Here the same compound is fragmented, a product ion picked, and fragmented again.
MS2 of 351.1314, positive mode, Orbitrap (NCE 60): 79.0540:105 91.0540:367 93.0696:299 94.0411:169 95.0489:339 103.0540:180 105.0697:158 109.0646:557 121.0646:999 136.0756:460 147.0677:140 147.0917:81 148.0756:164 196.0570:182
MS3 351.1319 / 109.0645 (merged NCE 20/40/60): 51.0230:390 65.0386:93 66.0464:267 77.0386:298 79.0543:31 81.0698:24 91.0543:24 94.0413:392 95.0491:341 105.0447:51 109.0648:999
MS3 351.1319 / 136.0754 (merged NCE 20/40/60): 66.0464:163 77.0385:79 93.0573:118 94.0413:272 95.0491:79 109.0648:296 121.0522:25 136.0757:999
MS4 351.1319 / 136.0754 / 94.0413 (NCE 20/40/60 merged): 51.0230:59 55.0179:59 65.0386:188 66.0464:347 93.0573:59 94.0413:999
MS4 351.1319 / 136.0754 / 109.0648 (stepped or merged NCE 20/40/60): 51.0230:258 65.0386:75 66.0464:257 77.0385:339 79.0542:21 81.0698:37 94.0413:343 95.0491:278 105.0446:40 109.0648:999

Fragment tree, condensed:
C18H18F3N2O2+, minus C11H9F3N2O gives C7H9O+
C18H18F3N2O2+, minus C10H8F3NO gives C8H10NO+, minus C2H4N gives C6H6O+
C18H18F3N2O2+, minus C10H8F3NO gives C8H10NO+, minus CHN gives C7H9O+
1. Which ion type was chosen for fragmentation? [M+H]+
2. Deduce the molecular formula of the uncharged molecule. C18H17F3N2O2
3. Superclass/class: Benzene and substituted derivatives / Anilides
4. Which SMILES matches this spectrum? O=C(N(N=Cc1cccc(OC)c1)c1ccc(C)cc1C)C(F)(F)F
